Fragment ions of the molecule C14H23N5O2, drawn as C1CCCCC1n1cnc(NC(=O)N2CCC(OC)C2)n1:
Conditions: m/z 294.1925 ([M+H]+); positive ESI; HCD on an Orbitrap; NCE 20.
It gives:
big peaks (> 30 %): 102.0911, 294.1929 | mid-size peaks (5–30 %): 193.1085, 212.1144 | small peaks (≤ 5 %): 70.0649, 111.0300, 128.0705, 137.1071, 147.0800
